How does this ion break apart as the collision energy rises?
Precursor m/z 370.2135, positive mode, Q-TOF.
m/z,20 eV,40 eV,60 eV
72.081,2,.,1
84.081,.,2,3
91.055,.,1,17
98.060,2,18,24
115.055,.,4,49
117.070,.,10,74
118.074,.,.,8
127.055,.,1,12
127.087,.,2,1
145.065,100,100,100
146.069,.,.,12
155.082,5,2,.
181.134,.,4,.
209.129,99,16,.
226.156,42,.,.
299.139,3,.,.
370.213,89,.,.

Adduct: [M+H]+
Fragments: 226.156 C11H20N3O2+; 209.129 C11H17N2O2+; 145.065 C10H9O+; 127.055 C10H7+; 117.070 C9H9+; 115.055 C9H7+; 98.060 C5H8NO+; 91.055 C7H7+
Formula: C21H27N3O3
Smiles: CC(NC(=O)C1CCCN(C(=O)N2CCCC2)C1)c1cc2ccccc2o1
Name: N-[1-(1-benzofuran-2-yl)ethyl]-1-(pyrrolidine-1-carbonyl)piperidine-3-carboxamide
